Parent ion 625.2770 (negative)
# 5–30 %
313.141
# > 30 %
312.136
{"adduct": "[2M-H]-", "neutral_mass": "313.1426", "formula": "C17H19N3O3", "instrument": "Bruker timsTOF Pro 2", "collision_energy": "20 eV", "ccs": "257.5"}
